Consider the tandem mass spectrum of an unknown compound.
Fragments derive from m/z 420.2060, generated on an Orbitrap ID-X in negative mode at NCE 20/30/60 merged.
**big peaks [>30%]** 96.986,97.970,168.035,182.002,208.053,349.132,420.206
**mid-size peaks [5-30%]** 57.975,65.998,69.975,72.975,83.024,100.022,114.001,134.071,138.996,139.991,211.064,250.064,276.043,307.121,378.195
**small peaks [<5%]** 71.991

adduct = [M-H]-
neutral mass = 421.2148
precursor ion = C20H30N5O3S-
neutral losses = C2H2O (ketene) to 378.195
formula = C20H31N5O3S
class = N-arylamides
name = N-BUTYL-1-[4-ACETAMIDO-5-(PYRROLIDINE-1-CARBONYL)-1,3-THIAZOL-2-YL]PIPERIDINE-4-CARBOXAMIDE
smiles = CCCCNC(=O)C1CCN(c2nc(NC(C)=O)c(C(=O)N3CCCC3)s2)CC1
